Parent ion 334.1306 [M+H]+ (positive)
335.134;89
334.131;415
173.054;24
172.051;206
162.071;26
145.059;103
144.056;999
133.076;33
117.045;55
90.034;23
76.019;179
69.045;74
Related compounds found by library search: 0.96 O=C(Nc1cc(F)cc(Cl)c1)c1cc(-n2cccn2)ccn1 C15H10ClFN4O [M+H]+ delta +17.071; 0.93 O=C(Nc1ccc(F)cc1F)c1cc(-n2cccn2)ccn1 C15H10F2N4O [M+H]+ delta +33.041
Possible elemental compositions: C13H18F3N5S (-0.5 ppm), C18H15N5O2 (+2.2 ppm), C12H20ClN5O4 (+8.8 ppm); 56 CHNOPSFCl formulas within 10 ppm
State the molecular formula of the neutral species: C18H15N5O2
RDB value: 14
Best-matching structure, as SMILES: CN1C(=O)CN(C(=O)c2cc(-n3cccn3)ccn2)c2ccccc21
MS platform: Bruker timsTOF Pro 2
Energy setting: stepped 20/40/60 eV
Collision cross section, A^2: 175.3
